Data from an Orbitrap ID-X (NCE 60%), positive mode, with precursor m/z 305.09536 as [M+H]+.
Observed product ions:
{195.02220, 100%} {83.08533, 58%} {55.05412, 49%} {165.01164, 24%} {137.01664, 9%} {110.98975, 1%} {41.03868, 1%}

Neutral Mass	304.0882
Fragments	195.02220 C8H7N2O2S+; 165.01164 C7H5N2OS+; 137.01664 C6H5N2S+; 83.08533 C6H11+; 55.05412 C4H7+
Formula	C15H16N2O3S
Smiles	O=C(Nc1nc2cc3c(cc2s1)OCO3)C1CCCCC1
